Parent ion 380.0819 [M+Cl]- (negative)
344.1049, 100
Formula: C17H16FN3O4
Fragments: 344.1049 C17H15FN3O4-
Neutral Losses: ClH (hydrogen chloride) to 344.1049
Smiles: Fc1ccc(-c2cnc(CCC(=O)NC3CCC(=O)NC3=O)o2)cc1
Instrument: Orbitrap ID-X
Collision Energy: 15% (normalized)
